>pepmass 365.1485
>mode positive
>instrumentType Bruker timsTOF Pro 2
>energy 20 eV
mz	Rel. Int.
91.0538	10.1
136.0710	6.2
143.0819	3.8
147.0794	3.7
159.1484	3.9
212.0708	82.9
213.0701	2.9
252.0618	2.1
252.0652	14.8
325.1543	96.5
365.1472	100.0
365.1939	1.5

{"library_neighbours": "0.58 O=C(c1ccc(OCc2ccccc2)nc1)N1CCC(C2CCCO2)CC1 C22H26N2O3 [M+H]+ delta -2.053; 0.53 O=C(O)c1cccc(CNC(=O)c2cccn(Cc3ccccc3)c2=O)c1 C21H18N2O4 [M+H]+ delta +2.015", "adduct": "[M+Na]+", "formula": "C19H22N2O4", "fragments": "325.1543 C19H21N2O3+, 212.0708 C13H10NO2+, 91.0538 C7H7+", "diagnostic_ions": "91.0538 = benzyl/tropylium", "groups": "carboxylic acid; amide; benzene ring; pyridine", "smiles": "CC(C)N(CCC(=O)O)C(=O)c1ccc(OCc2ccccc2)nc1"}
